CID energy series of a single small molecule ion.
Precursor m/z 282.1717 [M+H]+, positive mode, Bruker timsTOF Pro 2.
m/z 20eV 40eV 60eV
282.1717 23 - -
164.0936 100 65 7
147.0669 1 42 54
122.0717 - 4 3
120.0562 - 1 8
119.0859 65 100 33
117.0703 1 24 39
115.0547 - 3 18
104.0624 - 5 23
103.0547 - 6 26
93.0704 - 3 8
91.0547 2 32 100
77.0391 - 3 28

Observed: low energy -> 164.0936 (C7H10N5+) base peak; high energy -> 91.0547 (C7H7+) base peak.
formula: C16H19N5
smiles: Cc1nc(NC(C)c2ccccc2C)c2cnn(C)c2n1
